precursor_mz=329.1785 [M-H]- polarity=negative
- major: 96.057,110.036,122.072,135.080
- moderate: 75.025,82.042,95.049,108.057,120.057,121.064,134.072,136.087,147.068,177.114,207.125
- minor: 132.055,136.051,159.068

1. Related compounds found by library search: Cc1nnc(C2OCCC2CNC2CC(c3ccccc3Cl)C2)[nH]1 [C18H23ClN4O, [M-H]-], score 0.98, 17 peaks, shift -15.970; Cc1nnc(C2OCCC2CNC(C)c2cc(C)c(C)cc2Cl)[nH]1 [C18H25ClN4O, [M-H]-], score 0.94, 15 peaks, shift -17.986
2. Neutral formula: C18H23FN4O
3. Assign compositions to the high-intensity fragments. 136.087 C7H10N3-, 122.072 C6H8N3-, 110.036 C4H4N3O-, 96.057 C4H6N3-, 95.049 C6H7O-
4. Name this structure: 3-(2-fluorophenyl)-N-{[(2S,3S)-2-(5-methyl-4H-1,2,4-triazol-3-yl)oxolan-3-yl]methyl}cyclobutan-1-amine
5. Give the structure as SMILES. Cc1nnc(C2OCCC2CNC2CC(c3ccccc3F)C2)[nH]1
6. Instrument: Bruker timsTOF Pro 2
7. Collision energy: 60 eV
8. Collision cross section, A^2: 179.1
